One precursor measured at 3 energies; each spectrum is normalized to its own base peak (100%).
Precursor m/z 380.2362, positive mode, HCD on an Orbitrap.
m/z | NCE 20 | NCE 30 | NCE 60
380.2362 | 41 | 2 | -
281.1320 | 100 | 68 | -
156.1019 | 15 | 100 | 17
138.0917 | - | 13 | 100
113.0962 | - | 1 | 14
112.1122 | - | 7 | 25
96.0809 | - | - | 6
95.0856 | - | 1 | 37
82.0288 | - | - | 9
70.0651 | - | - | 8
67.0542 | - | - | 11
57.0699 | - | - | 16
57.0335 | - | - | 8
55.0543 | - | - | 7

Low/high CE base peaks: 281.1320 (C14H21N2O2S+) / 138.0917 (C8H12NO+).
{"adduct": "[M+H]+", "formula": "C20H33N3O2S", "smiles": "C1(O)CCN(C(=O)NCC(c2cccs2)N2CCC(C)CC2)CC1(C)C"}
